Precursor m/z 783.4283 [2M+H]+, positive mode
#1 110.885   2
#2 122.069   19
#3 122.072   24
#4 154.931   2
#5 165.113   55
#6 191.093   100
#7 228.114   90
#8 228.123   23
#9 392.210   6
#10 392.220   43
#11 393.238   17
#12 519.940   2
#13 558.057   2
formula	C21H25N7O
smiles	CCc1c(NC(=O)N2CCN(c3cnccn3)CC2)cnn1-c1cccc(C)c1
instrument	Bruker timsTOF Pro 2
collision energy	60 eV
ccs	289.9
